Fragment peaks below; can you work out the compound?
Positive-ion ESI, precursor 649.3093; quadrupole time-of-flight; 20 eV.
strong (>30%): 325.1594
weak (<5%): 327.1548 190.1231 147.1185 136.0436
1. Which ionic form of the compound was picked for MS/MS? [2M+H]+
2. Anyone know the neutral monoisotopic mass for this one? 324.1508
3. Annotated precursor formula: C32H49N4O6S2+
4. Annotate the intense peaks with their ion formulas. 136.0436 C4H10NO2S+
5. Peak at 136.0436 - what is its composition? C4H10NO2S+
6. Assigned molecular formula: C16H24N2O3S
7. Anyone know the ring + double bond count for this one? 6
8. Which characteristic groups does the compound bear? sulfone; urea; benzene ring
9. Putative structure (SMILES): Cc1cc(C)c(CCNC(=O)NCC2CS(=O)(=O)C2)c(C)c1
